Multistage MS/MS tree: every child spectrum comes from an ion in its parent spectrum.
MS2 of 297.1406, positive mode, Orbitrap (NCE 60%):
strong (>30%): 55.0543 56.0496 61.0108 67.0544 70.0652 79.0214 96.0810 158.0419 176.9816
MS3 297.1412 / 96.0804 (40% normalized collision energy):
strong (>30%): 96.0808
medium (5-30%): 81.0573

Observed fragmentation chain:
C15H19F2N2O2+, minus C9H9F2NO2 gives C6H10N+
adduct: [M+H-H2O]+
formula: C15H20F2N2O3
smiles: CCC1(O)CCN(C(=O)Nc2cc(F)c(F)cc2OC)CC1
